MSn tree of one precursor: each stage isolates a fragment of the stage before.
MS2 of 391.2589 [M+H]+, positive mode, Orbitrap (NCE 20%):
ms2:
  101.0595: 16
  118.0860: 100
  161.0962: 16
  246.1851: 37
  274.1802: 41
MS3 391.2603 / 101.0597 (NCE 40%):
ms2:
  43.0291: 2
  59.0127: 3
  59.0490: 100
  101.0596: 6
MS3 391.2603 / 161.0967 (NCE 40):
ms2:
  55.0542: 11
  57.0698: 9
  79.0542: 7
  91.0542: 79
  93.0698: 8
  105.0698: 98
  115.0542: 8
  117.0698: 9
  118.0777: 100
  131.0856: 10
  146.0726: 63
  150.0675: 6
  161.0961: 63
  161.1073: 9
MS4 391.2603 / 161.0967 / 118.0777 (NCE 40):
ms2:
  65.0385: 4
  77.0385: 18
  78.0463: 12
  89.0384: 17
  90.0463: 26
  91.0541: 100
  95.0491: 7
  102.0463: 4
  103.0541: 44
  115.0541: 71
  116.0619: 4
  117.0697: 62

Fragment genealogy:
C22H35N2O4+, minus C17H26N2O2 gives C5H9O2+
C22H35N2O4+, minus C11H22N2O3 gives C11H13O+, minus C2H3O gives C9H10+
{"formula": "C22H34N2O4", "smiles": "COC(=O)CCCNC(=O)C(CC(C)C)NC(=O)c1ccc(C(C)(C)C)cc1"}
